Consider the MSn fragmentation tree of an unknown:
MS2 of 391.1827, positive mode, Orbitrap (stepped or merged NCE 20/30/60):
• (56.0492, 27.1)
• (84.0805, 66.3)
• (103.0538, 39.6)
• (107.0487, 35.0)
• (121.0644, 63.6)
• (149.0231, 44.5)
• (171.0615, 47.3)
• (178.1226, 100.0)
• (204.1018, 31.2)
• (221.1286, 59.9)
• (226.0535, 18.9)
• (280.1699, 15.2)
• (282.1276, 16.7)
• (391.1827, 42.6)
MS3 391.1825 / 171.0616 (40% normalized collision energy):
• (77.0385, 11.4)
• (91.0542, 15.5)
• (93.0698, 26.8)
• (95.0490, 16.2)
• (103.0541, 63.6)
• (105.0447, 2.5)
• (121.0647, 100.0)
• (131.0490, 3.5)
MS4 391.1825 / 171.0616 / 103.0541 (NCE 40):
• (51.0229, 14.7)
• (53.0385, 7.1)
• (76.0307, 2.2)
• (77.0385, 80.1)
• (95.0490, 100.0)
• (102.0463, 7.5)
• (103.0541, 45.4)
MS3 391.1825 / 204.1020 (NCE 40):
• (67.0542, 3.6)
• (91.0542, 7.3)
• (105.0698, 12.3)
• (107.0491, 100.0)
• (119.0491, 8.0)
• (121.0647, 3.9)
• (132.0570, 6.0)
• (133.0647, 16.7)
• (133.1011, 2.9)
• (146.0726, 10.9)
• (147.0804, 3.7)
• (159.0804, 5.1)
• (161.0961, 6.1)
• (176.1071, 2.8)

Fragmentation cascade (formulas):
C21H25F2N2O3+, minus C12H16N2O2 gives C9H9F2O+, minus CH2F2O gives C8H7+
C21H25F2N2O3+, minus C9H11F2NO gives C12H14NO2+
Ion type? [M+H]+. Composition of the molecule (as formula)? C21H24F2N2O3. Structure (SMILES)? CC(NC(=O)N1CCC(c2ccc(O)cc2)CC1)c1cccc(OC(F)F)c1.
